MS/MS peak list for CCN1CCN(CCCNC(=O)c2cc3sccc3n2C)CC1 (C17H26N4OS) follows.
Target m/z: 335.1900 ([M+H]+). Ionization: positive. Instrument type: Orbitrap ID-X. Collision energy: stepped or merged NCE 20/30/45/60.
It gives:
strong (>30%): 164.016 335.190 221.074 198.160
medium (5-30%): 136.021
weak (<5%): 172.087 138.037 72.080 98.096
